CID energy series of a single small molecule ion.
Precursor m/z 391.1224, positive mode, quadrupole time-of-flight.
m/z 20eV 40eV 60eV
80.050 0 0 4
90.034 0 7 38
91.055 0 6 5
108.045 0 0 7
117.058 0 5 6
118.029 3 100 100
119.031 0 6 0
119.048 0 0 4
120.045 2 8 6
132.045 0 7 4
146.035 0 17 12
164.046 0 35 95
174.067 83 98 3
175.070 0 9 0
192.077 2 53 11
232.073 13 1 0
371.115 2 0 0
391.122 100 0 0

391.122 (C18H17F2N4O4+) is most intense at low collision energy but is overtaken by 118.029 (C7H4NO+) at high collision energy.
Adduct	[M+H]+
Fragments	192.077 C9H10N3O2+; 174.067 C9H8N3O+; 146.035 C7H4N3O+; 118.029 C7H4NO+; 90.034 C6H4N+
Formula	C18H16F2N4O4
Smiles	c12ccc(C(=O)OCC(=O)Nc3ccccc3OC(F)F)cc1nnn2CC
